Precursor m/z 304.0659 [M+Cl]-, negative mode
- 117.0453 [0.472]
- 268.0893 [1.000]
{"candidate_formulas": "C15H12FN3O (+0.2 ppm), C7H14ClF2N7 (-0.9 ppm), C17H16ClN (-2.3 ppm), C7H16FN5O3S (+2.6 ppm), C12H13F2N3O2 (-4.0 ppm); 8 CHNOPSFCl formulas within 5 ppm", "formula": "C15H12FN3O", "fragments": "268.0893 C15H11FN3O-; 117.0453 C7H5N2-", "smiles": "c1(C(=O)Nc2ccc(F)cc2C)ccc2nccn2c1", "name": "N-(4-fluoro-2-methylphenyl)imidazo[1,2-a]pyridine-6-carboxamide", "instrument": "Orbitrap ID-X", "collision_energy": "merged NCE 15/20/60"}
